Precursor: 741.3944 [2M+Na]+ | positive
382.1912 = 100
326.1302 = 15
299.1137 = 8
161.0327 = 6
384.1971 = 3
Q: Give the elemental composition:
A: C20H26FN3O2
Q: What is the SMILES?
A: Cc1ccc(F)c2c1N(C(=O)CCCc1nc(C(C)(C)C)no1)CCC2
Q: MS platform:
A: Bruker timsTOF Pro 2
Q: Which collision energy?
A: 60 eV
Q: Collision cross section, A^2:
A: 250.2
